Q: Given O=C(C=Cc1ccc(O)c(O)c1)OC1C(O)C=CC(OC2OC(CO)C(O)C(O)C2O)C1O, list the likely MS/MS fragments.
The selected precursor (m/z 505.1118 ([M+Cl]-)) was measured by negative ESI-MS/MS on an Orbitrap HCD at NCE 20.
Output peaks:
135.0448=20 [C8H7O2-] / 161.0242=22 [C9H5O3-] / 179.0344=114 [C9H7O4-] / 469.1332=1000 [C21H25O12-]
